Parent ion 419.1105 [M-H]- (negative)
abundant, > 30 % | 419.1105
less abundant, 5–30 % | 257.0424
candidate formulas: C20H24N2O4S2 (+0.1 ppm), C22H26Cl2N2S (-3.8 ppm), C25H22Cl2N2 (+4.2 ppm); 117 CHNOPSFCl formulas within 5 ppm
formula: C20H24N2O4S2
precursor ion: C20H23N2O4S2-
fragments: 257.0424 C10H13N2O2S2-
smiles: CCOc1ccc(CC(=O)N2CC3CC2CC3NS(=O)(=O)c2cccs2)cc1
instrument: Orbitrap ID-X
collision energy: NCE 20%
